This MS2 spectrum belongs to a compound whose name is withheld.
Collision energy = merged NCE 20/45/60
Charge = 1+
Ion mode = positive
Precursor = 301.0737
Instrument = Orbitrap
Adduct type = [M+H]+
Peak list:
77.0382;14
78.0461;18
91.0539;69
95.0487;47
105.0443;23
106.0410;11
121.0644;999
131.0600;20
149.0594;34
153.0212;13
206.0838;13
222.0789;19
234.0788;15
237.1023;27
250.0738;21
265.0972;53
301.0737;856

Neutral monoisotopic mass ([M+H]+): 301.0737 - 1.0073 = 300.0664 Da
Got 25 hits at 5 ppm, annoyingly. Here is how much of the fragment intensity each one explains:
C15H13N2O3P +0.1 ppm, 93%
C16H13ClN2O2 -0.4 ppm, 97%
C7H15ClFN6O2P -0.8 ppm, 97%
C14H9FN4O3 +1.9 ppm, 92%
C9H10ClFN8O +4.7 ppm, 89%
Candidate C16H13ClN2O2 preferred (-0.4 ppm, RDBE 11); candidates such as C7H15ClFN6O2P achieve the same coverage only with more heteroatom kinds.
Fragment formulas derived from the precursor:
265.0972 C16H13N2O2+, loss of hydrogen chloride (ClH)
149.0594 C9H9O2+, loss of C7H5ClN2
121.0644 C8H9O+, loss of C8H5ClN2O
95.0487 C6H7O+, loss of C10H7ClN2O
91.0539 C7H7+, loss of C9H7ClN2O2
Each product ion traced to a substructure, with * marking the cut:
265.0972 *c1nc2ccccc2n1CC(=O)c1ccc(OC)cc1
149.0594 *CC(=O)c1ccc(OC)cc1
121.0644 *CC(=O)c1ccc(*)cc1
95.0487 *Oc1ccc(*)cc1
Output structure C(C(=O)c1ccc(OC)cc1)n1c(Cl)nc2ccccc21, formula C16H13ClN2O2.
